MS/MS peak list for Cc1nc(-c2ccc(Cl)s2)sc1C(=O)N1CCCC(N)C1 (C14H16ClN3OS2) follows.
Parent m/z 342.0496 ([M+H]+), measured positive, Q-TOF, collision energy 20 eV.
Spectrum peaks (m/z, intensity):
M, 5-30%: 99.0919 [C5H11N2+]	215.9706 [C8H7ClNS2+]	325.0228 [C14H14ClN2OS2+]
S, 30-100%: 127.0871 [C6H11N2O+]	241.9502 [C9H5ClNOS2+]	342.0501 [C14H17ClN3OS2+]
Collision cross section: 184.2
